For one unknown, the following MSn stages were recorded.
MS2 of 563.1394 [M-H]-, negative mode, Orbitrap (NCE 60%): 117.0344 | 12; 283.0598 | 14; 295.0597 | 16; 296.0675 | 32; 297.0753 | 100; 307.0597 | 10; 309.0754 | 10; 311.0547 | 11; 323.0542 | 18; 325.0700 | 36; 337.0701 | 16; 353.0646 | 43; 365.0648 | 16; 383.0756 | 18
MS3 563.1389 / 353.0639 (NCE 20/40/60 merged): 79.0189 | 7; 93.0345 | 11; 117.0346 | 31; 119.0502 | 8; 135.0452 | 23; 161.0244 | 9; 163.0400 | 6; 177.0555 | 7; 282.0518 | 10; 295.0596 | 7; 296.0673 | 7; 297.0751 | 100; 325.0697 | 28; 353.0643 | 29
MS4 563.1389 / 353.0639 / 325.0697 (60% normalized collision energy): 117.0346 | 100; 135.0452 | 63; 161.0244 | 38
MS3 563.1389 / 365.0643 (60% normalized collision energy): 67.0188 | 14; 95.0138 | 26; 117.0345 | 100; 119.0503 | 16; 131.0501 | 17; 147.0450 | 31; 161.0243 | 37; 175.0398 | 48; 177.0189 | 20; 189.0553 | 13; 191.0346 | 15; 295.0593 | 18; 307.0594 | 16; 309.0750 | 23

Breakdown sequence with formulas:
C26H27O14-, minus C7H14O7 gives C19H13O7-, minus CO gives C18H13O6-
C26H27O14-, minus C6H14O7 gives C20H13O7-
Molecular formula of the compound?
C26H28O14
Assign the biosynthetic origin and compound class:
Shikimates and Phenylpropanoids / Flavonoids
Structure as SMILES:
O=c1cc(-c2ccc(O)cc2)oc2c(C3OCC(O)C(O)C3O)c(O)c(C3OC(CO)C(O)C(O)C3O)c(O)c12
Best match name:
Schaftoside
What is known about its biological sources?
Passiflora incarnata, Vitex polygama, Vitex lucens, Viola philippica, among others
